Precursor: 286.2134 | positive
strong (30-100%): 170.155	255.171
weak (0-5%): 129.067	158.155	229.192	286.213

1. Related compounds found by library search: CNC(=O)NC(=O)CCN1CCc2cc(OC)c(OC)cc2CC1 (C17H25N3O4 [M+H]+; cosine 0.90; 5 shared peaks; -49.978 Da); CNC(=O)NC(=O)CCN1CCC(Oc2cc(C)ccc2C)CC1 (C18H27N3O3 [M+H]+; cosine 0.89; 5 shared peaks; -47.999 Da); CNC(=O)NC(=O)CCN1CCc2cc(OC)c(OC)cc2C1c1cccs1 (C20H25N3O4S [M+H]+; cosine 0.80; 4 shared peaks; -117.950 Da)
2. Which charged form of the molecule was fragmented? [M+H]+
3. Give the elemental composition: C14H27N3O3
4. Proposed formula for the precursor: C14H28N3O3+
5. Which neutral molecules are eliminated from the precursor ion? CH5N (methylamine) to 255.171
6. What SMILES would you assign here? CCCN(CCC(=O)NC(=O)NC)CC1CCCCO1
7. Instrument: Bruker timsTOF Pro 2
8. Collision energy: 20 eV
9. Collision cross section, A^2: 169.7
